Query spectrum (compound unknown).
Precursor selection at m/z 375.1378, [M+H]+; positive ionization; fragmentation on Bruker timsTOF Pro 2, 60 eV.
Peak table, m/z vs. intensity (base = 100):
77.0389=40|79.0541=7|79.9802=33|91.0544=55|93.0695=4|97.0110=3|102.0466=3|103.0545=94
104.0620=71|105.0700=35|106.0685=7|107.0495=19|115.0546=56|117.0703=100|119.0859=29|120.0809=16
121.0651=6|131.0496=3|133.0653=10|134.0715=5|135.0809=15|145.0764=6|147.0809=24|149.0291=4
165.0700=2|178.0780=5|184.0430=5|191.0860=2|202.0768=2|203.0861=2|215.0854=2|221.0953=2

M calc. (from [M+H]+): 375.1378 - 1.0073 = 374.1305 Da
formula_candidates=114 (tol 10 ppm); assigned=C19H22N2O4S; error=+1.3 ppm; rdbe=10
Working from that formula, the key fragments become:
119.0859 C9H11+, loss of C10H12N2O4S
117.0703 C9H9+, loss of C10H14N2O4S
115.0546 C9H7+, loss of C10H16N2O4S
105.0700 C8H9+, loss of C11H14N2O4S
104.0620 C8H8+, loss of C11H15N2O4S
103.0545 C8H7+, loss of C11H16N2O4S
91.0544 C7H7+, loss of C12H16N2O4S; benzyl/tropylium
79.9802 H2NO2S+, loss of C19H21NO2
77.0389 C6H5+, loss of C13H18N2O4S; phenyl
Substructures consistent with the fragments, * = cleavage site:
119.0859 *c1ccc2c(c1)CCC2
117.0703 *c1ccc2c(c1)CCC2
115.0546 *c1ccc2c(c1)CCC2
105.0700 *c1cccc(C(*)C)c1
Final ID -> CC(NC(=O)COc1ccc2c(c1)CCC2)c1cccc(S(N)(=O)=O)c1 | C19H22N2O4S
